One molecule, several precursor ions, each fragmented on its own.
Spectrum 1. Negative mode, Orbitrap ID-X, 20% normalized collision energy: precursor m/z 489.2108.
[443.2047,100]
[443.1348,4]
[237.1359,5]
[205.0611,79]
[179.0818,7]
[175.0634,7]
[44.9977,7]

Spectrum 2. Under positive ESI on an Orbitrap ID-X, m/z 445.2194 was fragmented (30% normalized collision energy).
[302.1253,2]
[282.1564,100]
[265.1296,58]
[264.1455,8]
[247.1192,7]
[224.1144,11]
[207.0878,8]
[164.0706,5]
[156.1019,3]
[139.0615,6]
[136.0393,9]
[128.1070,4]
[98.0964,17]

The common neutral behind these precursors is 444.2126 from 489.2108 as [M+HCOO]-, 444.2121 from 445.2194 as [M+H]+.
Q: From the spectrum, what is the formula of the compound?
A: C21H28N6O5
Q: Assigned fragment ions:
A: from the [M+HCOO]- precursor, 443.2047 C21H27N6O5-; 237.1359 C11H17N4O2-; 205.0611 C10H9N2O3-; 179.0818 C9H11N2O2-; 175.0634 C8H7N4O-
Q: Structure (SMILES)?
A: C1(C)CN(C(=O)Cn2cc(NC(=O)NC(CC)c3cccc([N+](=O)[O-])c3)cn2)CC(C)O1
